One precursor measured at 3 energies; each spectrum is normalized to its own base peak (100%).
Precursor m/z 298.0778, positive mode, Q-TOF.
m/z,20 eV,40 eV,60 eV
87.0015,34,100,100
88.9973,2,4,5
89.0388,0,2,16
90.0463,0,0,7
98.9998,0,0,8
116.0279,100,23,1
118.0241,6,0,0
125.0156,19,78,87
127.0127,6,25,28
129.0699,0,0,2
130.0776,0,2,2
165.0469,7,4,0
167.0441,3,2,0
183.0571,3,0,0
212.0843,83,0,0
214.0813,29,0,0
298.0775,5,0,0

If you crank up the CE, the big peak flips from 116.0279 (C3H6N3S+) to 87.0015 (C2H3N2S+).
Adduct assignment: [M+H]+
Q: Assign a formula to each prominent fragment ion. 212.0843 C11H15ClNO+; 125.0156 C7H6Cl+; 116.0279 C3H6N3S+; 89.0388 C7H5+; 87.0015 C2H3N2S+
Proposed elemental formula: C13H16ClN3OS
So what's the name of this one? 3-(4-chlorophenyl)-2-methyl-2-{[(1,3,4-thiadiazol-2-yl)methyl]amino}propan-1-ol
Write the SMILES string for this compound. CC(CO)(Cc1ccc(Cl)cc1)NCc1nncs1
